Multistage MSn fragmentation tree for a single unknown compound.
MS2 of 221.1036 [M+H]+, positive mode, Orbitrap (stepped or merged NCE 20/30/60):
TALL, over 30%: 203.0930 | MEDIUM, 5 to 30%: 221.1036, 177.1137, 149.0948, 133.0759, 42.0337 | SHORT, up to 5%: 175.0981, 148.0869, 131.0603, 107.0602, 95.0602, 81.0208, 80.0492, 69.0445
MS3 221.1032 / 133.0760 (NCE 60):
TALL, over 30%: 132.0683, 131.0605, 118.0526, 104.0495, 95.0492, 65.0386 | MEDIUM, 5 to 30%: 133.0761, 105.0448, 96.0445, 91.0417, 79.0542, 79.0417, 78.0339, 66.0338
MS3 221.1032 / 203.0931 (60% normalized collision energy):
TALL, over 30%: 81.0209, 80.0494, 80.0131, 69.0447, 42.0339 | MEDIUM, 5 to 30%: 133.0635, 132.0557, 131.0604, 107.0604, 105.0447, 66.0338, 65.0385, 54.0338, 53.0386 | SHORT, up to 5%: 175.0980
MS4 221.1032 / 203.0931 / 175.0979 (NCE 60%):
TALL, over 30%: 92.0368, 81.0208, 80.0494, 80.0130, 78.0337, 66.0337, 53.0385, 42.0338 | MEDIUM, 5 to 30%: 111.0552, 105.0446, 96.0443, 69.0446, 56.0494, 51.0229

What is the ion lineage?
C10H13N4O2+, minus H2O gives C10H11N4O+, minus CO gives C9H11N4+
Q: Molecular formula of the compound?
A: C10H12N4O2
Q: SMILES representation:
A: Cc1cnn(-c2c(C(=O)O)c(C)nn2C)c1
